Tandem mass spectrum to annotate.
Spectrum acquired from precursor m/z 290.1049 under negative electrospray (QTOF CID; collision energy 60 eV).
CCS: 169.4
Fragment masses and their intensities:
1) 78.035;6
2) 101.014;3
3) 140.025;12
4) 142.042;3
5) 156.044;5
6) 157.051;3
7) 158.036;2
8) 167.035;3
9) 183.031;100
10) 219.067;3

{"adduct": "[M-H]-", "formula": "C16H13N5O", "smiles": "CCn1c(NC(=O)c2ccncc2)nc2cc(C#N)ccc21"}
